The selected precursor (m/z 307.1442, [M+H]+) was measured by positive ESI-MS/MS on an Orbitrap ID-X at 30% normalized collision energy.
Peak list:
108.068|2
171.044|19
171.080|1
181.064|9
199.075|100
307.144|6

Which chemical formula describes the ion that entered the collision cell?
C19H19N2O2+
Anyone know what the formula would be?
C19H18N2O2
Connectivity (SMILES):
O=C(NCc1cccnc1)c1c(OCC)ccc2ccccc12
What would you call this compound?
2-ethoxy-N-(3-pyridinylmethyl)-1-naphthamide
